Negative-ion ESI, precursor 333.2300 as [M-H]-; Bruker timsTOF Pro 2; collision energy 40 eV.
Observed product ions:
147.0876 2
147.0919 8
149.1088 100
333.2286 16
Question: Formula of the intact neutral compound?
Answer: C18H30N4O2
Question: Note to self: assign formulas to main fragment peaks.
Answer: 149.1088 C9H13N2-; 147.0919 C9H11N2-
Question: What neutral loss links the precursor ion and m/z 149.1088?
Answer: C9H16N2O2
Question: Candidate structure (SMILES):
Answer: C1CN(CCNC(=O)c2cc(C3CCCCC3)n[nH]2)CCC1OC
